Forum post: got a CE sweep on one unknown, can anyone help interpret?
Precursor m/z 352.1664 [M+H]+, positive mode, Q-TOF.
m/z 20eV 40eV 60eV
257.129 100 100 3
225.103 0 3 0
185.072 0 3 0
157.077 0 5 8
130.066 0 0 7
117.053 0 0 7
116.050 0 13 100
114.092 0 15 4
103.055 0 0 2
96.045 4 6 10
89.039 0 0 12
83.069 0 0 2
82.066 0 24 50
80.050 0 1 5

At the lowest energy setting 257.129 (C15H17N2O2+) is the base peak; at the highest, 116.050 (C8H6N+) is.
fragments	257.129 C15H17N2O2+; 116.050 C8H6N+; 114.092 C6H12NO+; 89.039 C7H5+; 82.066 C5H8N+
formula	C20H21N3O3
smiles	COC1CC(COc2cccnc2)N(C(=O)Cc2ccc(C#N)cc2)C1
